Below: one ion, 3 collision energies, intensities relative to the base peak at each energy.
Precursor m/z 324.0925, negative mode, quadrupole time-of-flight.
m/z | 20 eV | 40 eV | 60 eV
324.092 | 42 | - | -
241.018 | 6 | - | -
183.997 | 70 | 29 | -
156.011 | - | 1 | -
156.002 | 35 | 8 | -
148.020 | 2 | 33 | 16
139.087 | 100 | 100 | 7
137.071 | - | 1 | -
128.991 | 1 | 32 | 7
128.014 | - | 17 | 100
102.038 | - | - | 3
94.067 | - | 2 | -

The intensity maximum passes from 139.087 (C7H11N2O-) at low energy to 128.014 (C8H2NO-) at high energy.
In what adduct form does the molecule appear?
[M-H]-
Which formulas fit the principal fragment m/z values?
183.997 C8H4ClFNO-; 156.002 C7H4ClFN-; 139.087 C7H11N2O-; 128.991 C6H3ClF-; 128.014 C8H2NO-
Anyone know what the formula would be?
C15H17ClFN3O2
Enter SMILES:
O=C1CN(C(=O)NCc2ccc(F)c(Cl)c2)CN1CC1CC1
